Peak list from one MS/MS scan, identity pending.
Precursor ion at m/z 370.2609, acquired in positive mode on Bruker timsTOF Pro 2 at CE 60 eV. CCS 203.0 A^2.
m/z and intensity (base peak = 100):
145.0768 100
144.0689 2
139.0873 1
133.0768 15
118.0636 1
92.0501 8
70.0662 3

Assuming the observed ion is [M+H]+, M is 370.2609 - 1.0073 = 369.2536 Da.
There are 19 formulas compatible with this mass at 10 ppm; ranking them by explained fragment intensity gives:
C18H32FN5O2 -1.0 ppm, 100%
C21H31N5O +2.1 ppm, 100%
C19H36N3O2P -2.4 ppm, 24%
C15H33F2N5O3 -4.1 ppm, 23%
C18H35N5OS -7.1 ppm, 22%
Result: C21H31N5O (+2.1 ppm, RDBE 9). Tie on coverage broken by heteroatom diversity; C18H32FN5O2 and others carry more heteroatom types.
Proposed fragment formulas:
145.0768 C9H9N2+, loss of C12H23N3O
133.0768 C8H9N2+, loss of C13H23N3O
92.0501 C6H6N+, loss of C15H26N4O
Substructures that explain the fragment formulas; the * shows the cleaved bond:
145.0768 *Cc1cnc2cc(C)ccn12
133.0768 *c1cnc2cc(C)ccn12
Annotation: Cc1ccn2c(CN3CCC(NC(=O)NC4CCCCC4)CC3)cnc2c1, C21H31N5O
